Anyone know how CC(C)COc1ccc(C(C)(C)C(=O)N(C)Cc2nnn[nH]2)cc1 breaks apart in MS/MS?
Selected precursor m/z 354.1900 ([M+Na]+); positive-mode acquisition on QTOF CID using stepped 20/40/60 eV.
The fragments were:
107.049 7 C7H7O+
135.080 51 C9H11O+
168.080 2 C12H10N+
168.084 3
191.143 32 C13H19O+
196.077 9
326.184 49
354.190 100 C17H25N5NaO2+
